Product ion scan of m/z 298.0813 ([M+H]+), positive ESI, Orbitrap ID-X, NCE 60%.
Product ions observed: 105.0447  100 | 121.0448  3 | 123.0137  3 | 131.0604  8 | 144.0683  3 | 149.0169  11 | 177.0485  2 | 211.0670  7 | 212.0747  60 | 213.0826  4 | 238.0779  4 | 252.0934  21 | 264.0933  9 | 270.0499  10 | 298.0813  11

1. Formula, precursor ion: C16H13FN3S+
2. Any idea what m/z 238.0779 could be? C14H9FN3+
3. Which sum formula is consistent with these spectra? C16H12FN3S
4. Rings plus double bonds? 12
5. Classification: Organoheterocyclic compounds > Azoles > Imidazoles
6. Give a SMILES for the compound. n1ccc(-c2c(-c3ccc(F)cc3)nc3n2CCS3)cc1
